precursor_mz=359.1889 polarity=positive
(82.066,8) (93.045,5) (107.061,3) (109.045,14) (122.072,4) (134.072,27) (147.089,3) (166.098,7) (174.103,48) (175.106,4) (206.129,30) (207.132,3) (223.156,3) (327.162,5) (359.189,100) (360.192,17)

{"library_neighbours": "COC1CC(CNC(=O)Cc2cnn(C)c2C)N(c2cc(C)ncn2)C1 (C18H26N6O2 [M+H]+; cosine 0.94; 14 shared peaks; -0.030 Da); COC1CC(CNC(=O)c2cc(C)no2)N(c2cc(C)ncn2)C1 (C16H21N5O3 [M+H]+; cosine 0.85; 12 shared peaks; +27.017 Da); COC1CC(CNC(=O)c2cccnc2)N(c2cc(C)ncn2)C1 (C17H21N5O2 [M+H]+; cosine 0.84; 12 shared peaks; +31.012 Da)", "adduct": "[M+H]+", "formula": "C19H23FN4O2", "fragments": "206.129 C11H16N3O+; 174.103 C10H12N3+; 134.072 C7H8N3+", "diagnostic_ions": "109.045 = fluorobenzyl", "rdbe": "10", "smiles": "COC1CC(CNC(=O)Cc2ccccc2F)N(c2cc(C)ncn2)C1", "instrument": "Bruker timsTOF Pro 2", "collision_energy": "20/40/60 eV combined", "ccs": "185.5"}
